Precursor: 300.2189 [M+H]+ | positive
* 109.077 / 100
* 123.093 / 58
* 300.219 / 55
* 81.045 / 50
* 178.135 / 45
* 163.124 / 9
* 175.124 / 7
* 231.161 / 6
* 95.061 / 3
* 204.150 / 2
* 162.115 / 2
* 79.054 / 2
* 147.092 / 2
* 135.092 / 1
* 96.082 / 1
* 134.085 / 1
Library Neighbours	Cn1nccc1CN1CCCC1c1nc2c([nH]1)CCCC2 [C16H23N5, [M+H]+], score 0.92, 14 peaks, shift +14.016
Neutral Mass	299.2110
Formula	C17H25N5
Rdbe	8
Groups	tertiary amine; pyrrolidine; imidazole; pyrazole
Name	2-{1-[(1-ethyl-1H-pyrazol-5-yl)methyl]pyrrolidin-2-yl}-4,5,6,7-tetrahydro-1H-1,3-benzodiazole
Smiles	C1CCCc2[nH]c(C3CCCN3Cc3ccnn3CC)nc21
Instrument	Bruker timsTOF Pro 2
Collision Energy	20/40/60 eV combined
Ccs	168.4
